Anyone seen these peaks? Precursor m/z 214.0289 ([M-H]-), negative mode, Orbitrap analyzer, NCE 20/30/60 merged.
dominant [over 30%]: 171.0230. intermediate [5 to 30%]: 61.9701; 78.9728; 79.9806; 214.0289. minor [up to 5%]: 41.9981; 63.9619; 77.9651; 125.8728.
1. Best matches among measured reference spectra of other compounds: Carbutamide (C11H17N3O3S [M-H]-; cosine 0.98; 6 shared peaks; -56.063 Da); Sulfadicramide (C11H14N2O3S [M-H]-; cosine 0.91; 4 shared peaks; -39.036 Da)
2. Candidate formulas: C7H9N3O3S (-1.3 ppm), C5H3F2N7O (-2.5 ppm), C8H2FN7 (+2.8 ppm), C7H6F5NO (-3.6 ppm); 9 CHNOPSFCl formulas within 5 ppm
3. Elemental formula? C7H9N3O3S
4. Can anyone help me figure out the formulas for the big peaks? 171.0230 C6H7N2O2S-, 79.9806 H2NO2S-, 78.9728 HNO2S-, 63.9619 O2S-, 61.9701 NOS-
5. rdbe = 5
6. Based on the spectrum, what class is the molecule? Benzenoids > Benzene and substituted derivatives > Benzenesulfonamides
7. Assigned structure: NC(=O)NS(=O)(=O)c1ccc(N)cc1
8. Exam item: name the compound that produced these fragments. Sulfacarbamide
